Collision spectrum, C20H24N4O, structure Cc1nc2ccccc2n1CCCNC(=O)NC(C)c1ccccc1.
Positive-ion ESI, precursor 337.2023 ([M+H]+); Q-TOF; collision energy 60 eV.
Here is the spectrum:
strong (>30%): 105.070
medium (5-30%): 73.040 77.039 79.055 101.071 103.055 133.076
weak (<5%): 92.050 132.069 145.077 216.113
Ion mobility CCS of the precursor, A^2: 172.2
